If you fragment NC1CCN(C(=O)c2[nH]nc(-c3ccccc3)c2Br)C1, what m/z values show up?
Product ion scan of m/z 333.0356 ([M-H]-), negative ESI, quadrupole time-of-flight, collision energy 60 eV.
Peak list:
78.9180 100
116.9214 7
117.9290 7
220.9722 5
CCS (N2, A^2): 172.0
